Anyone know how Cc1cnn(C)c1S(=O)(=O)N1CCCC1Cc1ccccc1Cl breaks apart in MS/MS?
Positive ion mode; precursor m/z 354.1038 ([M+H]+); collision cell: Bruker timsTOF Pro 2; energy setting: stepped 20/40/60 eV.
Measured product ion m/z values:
  70.065|3
  89.038|4
  95.061|8
  96.068|7
  97.076|31
  111.056|5
  116.062|3
  125.016|50
  129.070|4
  159.023|17
  161.034|4
  176.049|3
  188.049|9
  194.073|5
  354.104|100
CCS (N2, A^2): 169.3
